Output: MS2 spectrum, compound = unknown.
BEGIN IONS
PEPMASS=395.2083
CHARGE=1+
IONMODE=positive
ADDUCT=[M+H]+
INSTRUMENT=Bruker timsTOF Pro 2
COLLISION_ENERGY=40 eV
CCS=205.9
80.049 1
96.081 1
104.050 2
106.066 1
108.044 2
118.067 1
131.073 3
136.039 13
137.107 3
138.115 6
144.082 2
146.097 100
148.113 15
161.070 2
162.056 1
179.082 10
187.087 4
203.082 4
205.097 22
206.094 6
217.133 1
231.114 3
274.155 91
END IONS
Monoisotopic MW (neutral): 394.2005. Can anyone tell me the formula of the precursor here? C22H27N4O3+. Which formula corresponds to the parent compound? C22H26N4O3. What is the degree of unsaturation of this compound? 12. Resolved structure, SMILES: Cn1ccc(C(=O)N2CCN(C3CCCN(c4ccccc4)C3=O)CC2)cc1=O.
